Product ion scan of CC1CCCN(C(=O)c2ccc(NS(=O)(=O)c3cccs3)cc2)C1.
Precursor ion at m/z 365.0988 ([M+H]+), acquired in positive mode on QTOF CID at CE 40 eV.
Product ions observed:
83.0860 / 3 | 84.0811 / 4 | 91.0422 / 3 | 98.0971 / 9 | 100.1126 / 7 | 118.0301 / 4 | 119.0375 / 28 | 120.0451 / 27 | 126.0921 / 5 | 146.9576 / 11 |
174.0368 / 3 | 181.9914 / 28 | 217.1340 / 3 | 218.1421 / 99 | 265.9947 / 100 | 267.9914 / 11 | 365.0980 / 10
